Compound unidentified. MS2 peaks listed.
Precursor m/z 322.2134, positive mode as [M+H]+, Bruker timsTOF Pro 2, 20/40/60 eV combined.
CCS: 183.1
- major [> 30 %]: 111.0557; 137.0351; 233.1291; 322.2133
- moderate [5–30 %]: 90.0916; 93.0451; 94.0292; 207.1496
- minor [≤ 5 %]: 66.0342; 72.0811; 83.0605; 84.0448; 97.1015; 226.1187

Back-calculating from [M+H]+, 322.2134 - 1.0073 yields a neutral mass of 321.2061 Da.
10 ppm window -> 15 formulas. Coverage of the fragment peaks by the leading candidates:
C10H27N9OS +0.6 ppm, 65%
C17H27N3O3 +2.7 ppm, 100%
C12H28ClN7O +5.4 ppm, 51%
C11H28N7O2P +6.0 ppm, 71%
C10H24FN9O2 +7.5 ppm, 70%
Best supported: C17H27N3O3, mass error +2.7 ppm, RDBE 6.
Fragments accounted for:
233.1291 C13H17N2O2+, loss of C4H11NO
207.1496 C12H19N2O+, loss of C5H9NO2
137.0351 C6H5N2O2+, loss of C11H23NO
111.0557 C5H7N2O+, loss of C12H21NO2
94.0292 C5H4NO+, loss of C12H24N2O2
93.0451 C5H5N2+, loss of C12H23NO3
90.0916 C4H12NO+, loss of C13H16N2O2
Substructures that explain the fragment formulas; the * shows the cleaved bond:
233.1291 *C(=O)Nc1ncccc1OCC1CCCCC1
207.1496 *Nc1ncccc1OCC1CCCCC1
137.0351 *Oc1cccnc1NC(*)=O
94.0292 *Oc1cccnc1*
Pretty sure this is 1-[3-(cyclohexylmethoxy)pyridin-2-yl]-3-(3-hydroxy-2-methylpropyl)urea, C17H27N3O3, SMILES C1(COc2cccnc2NC(=O)NCC(C)CO)CCCCC1.
